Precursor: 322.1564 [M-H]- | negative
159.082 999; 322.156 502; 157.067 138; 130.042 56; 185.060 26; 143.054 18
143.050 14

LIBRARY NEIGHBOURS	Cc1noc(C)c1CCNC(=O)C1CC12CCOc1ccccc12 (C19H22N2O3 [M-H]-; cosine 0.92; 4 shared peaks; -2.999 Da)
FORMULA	C19H21N3O2
SMILES	O=C(Nc1cnn(CC2CC2)c1)C1CC12CCOc1ccccc12
NAME	N-[1-(cyclopropylmethyl)-1H-pyrazol-4-yl]-2,3-dihydrospiro[1-benzopyran-4,1'-cyclopropane]-3'-carboxamide
INSTRUMENT	Bruker timsTOF Pro 2
COLLISION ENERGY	stepped 20/40/60 eV
CCS	186.2
